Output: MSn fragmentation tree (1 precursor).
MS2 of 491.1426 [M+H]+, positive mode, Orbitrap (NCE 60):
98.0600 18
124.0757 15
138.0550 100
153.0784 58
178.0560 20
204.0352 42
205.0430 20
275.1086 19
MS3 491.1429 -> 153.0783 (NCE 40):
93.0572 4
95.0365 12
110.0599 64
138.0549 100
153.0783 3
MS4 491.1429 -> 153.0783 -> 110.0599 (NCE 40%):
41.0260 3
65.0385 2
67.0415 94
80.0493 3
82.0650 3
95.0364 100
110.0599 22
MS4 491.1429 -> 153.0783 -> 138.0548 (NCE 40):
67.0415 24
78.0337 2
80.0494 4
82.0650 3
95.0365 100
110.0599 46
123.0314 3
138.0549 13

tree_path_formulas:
C22H27N4O5S2+ -(C14H16N3O3S2)-> C8H11NO2+ -(C2H3O)-> C6H8NO+
C22H27N4O5S2+ -(C14H16N3O3S2)-> C8H11NO2+ -(CH3)-> C7H8NO2+
formula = C22H26N4O5S2
class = Benzenoids > Benzene and substituted derivatives > Sulfanilides
smiles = COc1ccc(NS(=O)(=O)c2cc(-c3nc(C)c(C(=O)N4CCCC4)s3)n(C)c2)c(OC)c1
